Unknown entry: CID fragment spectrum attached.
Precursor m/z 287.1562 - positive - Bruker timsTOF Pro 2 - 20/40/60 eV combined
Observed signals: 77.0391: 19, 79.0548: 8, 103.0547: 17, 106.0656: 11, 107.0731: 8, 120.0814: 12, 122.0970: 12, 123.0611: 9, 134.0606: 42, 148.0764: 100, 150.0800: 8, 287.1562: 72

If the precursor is [M+H]+, then M = 287.1562 - 1.0073 = 286.1489 Da.
formula_candidates=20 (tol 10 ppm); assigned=C17H19FN2O; error=+2.7 ppm; rdbe=9
Fragments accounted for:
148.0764 C9H10NO+, loss of C8H10FN
134.0606 C8H8NO+, loss of C9H12FN
122.0970 C8H12N+, loss of C9H8FNO
103.0547 C8H7+, loss of C9H13FN2O
77.0391 C6H5+, loss of C11H15FN2O; phenyl
Bond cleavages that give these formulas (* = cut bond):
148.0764 *C(=O)c1ccc(N(C)C)cc1
122.0970 *c1ccc(N(C)C)cc1
103.0547 *CCc1cccc(*)c1
The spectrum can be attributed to 4-(dimethylamino)-N-[2-(3-fluorophenyl)ethyl]benzamide, C17H19FN2O, CN(C)c1ccc(C(=O)NCCc2cccc(F)c2)cc1.
